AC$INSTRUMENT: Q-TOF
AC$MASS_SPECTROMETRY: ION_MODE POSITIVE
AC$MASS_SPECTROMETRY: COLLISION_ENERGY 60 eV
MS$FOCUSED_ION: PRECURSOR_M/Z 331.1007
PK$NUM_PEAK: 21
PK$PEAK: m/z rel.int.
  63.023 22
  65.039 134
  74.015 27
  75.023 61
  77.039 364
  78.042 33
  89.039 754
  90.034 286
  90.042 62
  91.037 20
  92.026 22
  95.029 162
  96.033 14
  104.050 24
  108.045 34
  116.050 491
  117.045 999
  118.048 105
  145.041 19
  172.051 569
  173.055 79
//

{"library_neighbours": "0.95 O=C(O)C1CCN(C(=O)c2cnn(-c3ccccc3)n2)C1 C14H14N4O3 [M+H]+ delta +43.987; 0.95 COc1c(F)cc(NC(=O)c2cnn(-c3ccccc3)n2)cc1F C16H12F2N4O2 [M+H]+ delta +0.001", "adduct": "[M+H]+", "neutral_mass": "330.0928", "formula": "C16H12F2N4O2", "precursor_ion": "C16H13F2N4O2+", "fragments": "95.029 C6H4F+, 90.034 C6H4N+, 77.039 C6H5+, 75.023 C6H3+, 65.039 C5H5+", "diagnostic_ions": "77.039 = phenyl", "rdbe": "12", "groups": "amide, benzene ring", "smiles": "O=C(Nc1ccc(OC(F)F)cc1)c1cnn(-c2ccccc2)n1"}
